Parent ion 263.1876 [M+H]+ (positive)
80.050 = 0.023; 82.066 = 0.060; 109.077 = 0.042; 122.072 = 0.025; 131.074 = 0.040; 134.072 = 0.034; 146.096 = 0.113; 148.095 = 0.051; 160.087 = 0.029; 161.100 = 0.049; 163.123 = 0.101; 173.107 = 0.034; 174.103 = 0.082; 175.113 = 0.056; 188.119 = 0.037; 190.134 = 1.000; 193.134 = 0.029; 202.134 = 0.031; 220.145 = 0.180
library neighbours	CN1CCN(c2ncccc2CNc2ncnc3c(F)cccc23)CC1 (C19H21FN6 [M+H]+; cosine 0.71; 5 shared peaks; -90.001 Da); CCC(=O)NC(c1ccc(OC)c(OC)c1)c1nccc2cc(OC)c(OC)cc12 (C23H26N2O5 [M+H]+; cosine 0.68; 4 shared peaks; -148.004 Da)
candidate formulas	C12H27N2O2P (-2.6 ppm), C13H27ClN2O (-3.3 ppm), C14H22N4O (+3.7 ppm), C13H26O5 (+8.8 ppm); 8 CHNOPSFCl formulas within 10 ppm
formula	C14H22N4O
precursor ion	C14H23N4O+
fragments	220.145 C12H18N3O+; 202.134 C12H16N3+; 190.134 C11H16N3+; 188.119 C11H14N3+; 174.103 C10H12N3+; 173.107 C11H13N2+; 134.072 C7H8N3+; 82.066 C5H8N+
smiles	CC1CN(c2ncnc3c2CN(C)CC3)CC1CO
name	rac-[(3R,4R)-4-methyl-1-{6-methyl-5H,6H,7H,8H-pyrido[4,3-d]pyrimidin-4-yl}pyrrolidin-3-yl]methanol
instrument	Bruker timsTOF Pro 2
collision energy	40 eV
ccs	164.4
